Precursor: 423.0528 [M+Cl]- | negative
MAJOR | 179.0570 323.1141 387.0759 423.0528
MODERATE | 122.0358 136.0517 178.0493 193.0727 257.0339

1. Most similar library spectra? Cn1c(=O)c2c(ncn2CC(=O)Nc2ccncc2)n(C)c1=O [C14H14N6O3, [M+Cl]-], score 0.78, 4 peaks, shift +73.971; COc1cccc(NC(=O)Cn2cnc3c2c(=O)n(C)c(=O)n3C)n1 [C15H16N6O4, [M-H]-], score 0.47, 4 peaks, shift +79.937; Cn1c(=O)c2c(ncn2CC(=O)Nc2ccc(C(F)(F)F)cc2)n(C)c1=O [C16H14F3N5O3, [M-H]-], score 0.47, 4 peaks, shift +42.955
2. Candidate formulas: C17H16N4O5S (-1.9 ppm), C17H19ClF2N2O2S (+2.6 ppm), C21H8N8O (+3.3 ppm), C13H18F2O11 (+4.3 ppm), C19H26Cl2S2 (-4.9 ppm); 95 CHNOPSFCl formulas within 5 ppm
3. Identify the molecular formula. C17H16N4O5S
4. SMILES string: Cn1c(=O)c2c(nc(S(C)(=O)=O)n2C)n(CC#Cc2cccc(O)c2)c1=O
5. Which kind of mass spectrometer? Orbitrap ID-X, MSn scans merged into one pseudo-MS2
6. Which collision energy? merged NCE 15/20/40/60
